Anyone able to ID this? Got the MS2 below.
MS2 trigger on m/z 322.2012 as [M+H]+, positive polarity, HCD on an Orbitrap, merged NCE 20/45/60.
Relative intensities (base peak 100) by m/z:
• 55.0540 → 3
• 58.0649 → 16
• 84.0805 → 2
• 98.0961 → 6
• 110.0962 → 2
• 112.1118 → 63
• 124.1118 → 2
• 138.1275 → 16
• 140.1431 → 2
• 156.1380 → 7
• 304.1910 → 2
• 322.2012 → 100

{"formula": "C18H27NO4", "smiles": "COc1cc(C(C)=O)ccc1OCC(O)CN1CCCCCC1"}
